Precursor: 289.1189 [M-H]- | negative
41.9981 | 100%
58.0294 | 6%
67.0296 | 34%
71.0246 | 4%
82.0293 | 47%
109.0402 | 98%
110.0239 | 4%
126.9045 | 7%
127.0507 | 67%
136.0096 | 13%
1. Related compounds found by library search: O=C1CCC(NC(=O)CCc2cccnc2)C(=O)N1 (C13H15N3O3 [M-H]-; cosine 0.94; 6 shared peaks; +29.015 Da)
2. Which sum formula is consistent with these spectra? C15H18N2O4
3. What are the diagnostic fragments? 41.9981 = cyanate
4. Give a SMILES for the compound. N1C(=O)CCC(NC(=O)CCc2cccc(OC)c2)C1=O
5. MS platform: Orbitrap ID-X
6. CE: 60% (normalized)
